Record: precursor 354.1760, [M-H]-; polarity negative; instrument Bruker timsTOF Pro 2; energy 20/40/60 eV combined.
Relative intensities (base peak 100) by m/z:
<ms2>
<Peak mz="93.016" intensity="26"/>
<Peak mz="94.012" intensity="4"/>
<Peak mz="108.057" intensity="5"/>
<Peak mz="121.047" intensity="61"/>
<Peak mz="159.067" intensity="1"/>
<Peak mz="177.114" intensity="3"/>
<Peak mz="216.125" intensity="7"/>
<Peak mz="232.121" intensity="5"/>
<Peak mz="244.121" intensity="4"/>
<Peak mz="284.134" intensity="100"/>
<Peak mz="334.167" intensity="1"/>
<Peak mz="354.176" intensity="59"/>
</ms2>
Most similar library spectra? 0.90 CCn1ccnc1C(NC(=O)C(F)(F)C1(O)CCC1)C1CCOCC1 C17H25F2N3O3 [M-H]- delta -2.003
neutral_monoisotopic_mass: 355.1820
Chemical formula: C16H23F2N5O2
Anyone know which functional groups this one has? amide; alcohol; tertiary amine; pyrrolidine
Molecular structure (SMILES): Cc1nnc(C2CN(C)CC23CN(C(=O)C(F)(F)C2(O)CCC2)C3)[nH]1
